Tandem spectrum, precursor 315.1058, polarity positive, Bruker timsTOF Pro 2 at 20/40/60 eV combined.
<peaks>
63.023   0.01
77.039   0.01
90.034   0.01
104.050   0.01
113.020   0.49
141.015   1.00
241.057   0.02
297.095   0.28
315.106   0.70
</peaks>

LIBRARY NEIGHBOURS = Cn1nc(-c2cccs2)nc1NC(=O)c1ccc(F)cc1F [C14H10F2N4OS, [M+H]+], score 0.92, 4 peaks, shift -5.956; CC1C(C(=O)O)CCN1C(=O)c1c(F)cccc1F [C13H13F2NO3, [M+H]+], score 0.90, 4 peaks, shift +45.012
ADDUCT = [M+H]+
CANDIDATE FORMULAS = C13H21F3OS2 (-0.2 ppm), C16H12F2N4O (+1.9 ppm), C10H22N2O5S2 (+4.8 ppm), C11H18F3N2O3P (-7.0 ppm); 57 CHNOPSFCl formulas within 10 ppm
FORMULA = C16H12F2N4O
PRECURSOR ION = C16H13F2N4O+
NEUTRAL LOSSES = H2O (water) to 297.095
SMILES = c1(NC(=O)c2cc(F)ccc2F)ccccc1-c1nncn1C
